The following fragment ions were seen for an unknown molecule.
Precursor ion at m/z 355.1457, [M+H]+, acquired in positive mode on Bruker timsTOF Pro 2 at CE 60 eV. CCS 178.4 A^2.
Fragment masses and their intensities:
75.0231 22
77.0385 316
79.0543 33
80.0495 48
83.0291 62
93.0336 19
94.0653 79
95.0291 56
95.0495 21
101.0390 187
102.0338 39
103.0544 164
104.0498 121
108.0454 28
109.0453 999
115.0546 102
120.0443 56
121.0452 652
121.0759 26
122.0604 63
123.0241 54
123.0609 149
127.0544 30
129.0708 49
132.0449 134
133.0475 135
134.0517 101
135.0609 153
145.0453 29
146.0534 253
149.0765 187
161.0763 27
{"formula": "C20H19FN2O3", "name": "5-[4-(4-fluorophenyl)oxan-4-yl]-3-(phenoxymethyl)-1,2,4-oxadiazole", "smiles": "Fc1ccc(C2(c3nc(COc4ccccc4)no3)CCOCC2)cc1"}
